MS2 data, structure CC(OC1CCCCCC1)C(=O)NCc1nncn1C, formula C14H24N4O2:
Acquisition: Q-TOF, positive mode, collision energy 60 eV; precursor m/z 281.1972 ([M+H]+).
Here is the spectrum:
# tall
84.056 [C3H6N3+]
# medium
96.056 [C4H6N3+] / 97.063 [C6H9O+] / 113.082 [C4H9N4+]
# short
69.045 / 139.097 [C6H11N4+]
CCS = 174.7
